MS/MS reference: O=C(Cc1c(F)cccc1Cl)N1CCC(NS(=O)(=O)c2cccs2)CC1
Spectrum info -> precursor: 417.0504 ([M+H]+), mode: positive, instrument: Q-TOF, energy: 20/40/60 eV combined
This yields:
large (> 30 %): 84.0816; 143.0065; 417.0508
medium (5–30 %): 247.0575; 254.0748
CCS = 189.9
